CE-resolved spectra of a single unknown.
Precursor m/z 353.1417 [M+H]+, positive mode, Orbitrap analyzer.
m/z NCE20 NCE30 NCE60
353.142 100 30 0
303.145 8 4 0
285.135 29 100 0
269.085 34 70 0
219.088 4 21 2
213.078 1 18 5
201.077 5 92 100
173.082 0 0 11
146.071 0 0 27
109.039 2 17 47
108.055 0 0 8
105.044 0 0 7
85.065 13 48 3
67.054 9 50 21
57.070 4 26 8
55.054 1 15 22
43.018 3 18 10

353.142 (C16H19F2N4O3+) dominates at low energy and 201.077 (C10H9N4O+) at high energy.
FRAGMENTS	269.085 C11H11F2N4O2+; 219.088 C10H11N4O2+; 213.078 C11H9N4O+; 201.077 C10H9N4O+; 173.082 C9H9N4+; 146.071 C8H8N3+; 109.039 C5H5N2O+; 85.065 C5H9O+
FORMULA	C16H18F2N4O3
NAME	N-[6-(difluoromethoxy)pyridin-3-yl]-5-methyl-1-(oxan-4-yl)-1H-pyrazole-4-carboxamide
SMILES	n1(C2CCOCC2)ncc(C(=O)Nc2ccc(OC(F)F)nc2)c1C
